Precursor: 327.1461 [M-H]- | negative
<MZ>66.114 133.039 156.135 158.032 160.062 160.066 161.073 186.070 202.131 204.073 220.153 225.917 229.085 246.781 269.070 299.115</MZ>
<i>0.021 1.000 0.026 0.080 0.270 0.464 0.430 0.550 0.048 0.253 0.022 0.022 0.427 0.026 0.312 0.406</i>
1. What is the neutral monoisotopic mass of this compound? 328.1535
2. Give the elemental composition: C17H20N4O3
3. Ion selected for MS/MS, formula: C17H19N4O3-
4. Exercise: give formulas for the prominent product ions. 186.070 C10H8N3O-, 161.073 C9H9N2O-, 160.066 C9H8N2O-
5. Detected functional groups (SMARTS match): amide; benzene ring; imidazole
6. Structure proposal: CCn1c(=O)[nH]c2cc(C(=O)NC(C)c3c(C)noc3C)ccc21
7. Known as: N-[1-(3,5-dimethyl-1,2-oxazol-4-yl)ethyl]-1-ethyl-2-oxo-2,3-dihydro-1H-1,3-benzodiazole-5-carboxamide
8. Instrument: Bruker timsTOF Pro 2
9. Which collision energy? 40 eV
10. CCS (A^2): 204.3
